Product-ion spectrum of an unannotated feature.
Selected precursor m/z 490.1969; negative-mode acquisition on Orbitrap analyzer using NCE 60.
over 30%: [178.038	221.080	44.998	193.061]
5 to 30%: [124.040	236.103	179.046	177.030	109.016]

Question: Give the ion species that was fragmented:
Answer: [M+HCOO]-
Question: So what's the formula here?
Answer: C26H27N3O4
Question: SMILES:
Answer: c1cccc(C(CC(=O)NCCN2CCn3cc(OC)c(=O)cc3C2=O)c2ccccc2)c1
